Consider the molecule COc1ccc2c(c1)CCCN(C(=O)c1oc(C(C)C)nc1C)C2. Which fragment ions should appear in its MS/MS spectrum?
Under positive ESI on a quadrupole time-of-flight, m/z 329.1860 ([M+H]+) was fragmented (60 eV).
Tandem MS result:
30-100%: 135.081 [C9H11O+]. 5-30%: 84.045 [C4H6NO+], 91.055 [C7H7+], 105.070 [C8H9+], 110.060 [C6H8NO+], 111.068 [C6H9NO+], 124.076 [C7H10NO+], 146.069.
Ion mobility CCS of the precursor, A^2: 182.2
